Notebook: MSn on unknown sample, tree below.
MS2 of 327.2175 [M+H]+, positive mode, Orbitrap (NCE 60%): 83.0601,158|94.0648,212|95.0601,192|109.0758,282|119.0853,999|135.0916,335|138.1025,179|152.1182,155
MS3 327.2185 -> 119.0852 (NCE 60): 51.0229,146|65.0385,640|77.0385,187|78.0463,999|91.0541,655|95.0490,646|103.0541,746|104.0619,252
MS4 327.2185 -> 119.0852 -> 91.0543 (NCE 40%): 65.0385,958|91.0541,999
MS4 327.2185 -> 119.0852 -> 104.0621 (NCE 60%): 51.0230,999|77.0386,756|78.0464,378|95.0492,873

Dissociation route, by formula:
C19H27N4O+ -(C10H16N4O)-> C9H11+ -(C2H4)-> C7H7+
C19H27N4O+ -(C10H16N4O)-> C9H11+ -(CH3)-> C8H8+
FORMULA: C19H26N4O
SMILES: CCc1cccc(CC(=O)NCC2CNCC2c2cncn2C)c1
